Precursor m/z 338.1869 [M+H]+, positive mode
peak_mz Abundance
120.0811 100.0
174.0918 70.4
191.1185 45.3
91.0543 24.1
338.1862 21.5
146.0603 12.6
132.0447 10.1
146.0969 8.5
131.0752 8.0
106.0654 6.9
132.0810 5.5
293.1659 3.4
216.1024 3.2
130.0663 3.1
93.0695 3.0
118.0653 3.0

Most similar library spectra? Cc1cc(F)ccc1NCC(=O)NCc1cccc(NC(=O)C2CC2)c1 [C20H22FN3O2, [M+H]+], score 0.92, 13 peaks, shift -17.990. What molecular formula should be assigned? C20H23N3O2. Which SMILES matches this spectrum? Cc1ccccc1NCC(=O)NCc1cccc(NC(=O)C2CC2)c1. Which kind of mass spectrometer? Bruker timsTOF Pro 2. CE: 20/40/60 eV combined. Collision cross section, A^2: 179.5.
